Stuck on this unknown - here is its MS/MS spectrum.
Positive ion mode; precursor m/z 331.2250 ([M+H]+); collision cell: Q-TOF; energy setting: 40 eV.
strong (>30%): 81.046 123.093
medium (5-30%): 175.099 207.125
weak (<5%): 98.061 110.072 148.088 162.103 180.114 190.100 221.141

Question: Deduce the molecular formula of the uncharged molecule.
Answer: C17H26N6O
Question: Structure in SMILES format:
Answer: COC1CC(c2nc(C3CC3)n[nH]2)N(Cc2ccnn2C(C)C)C1
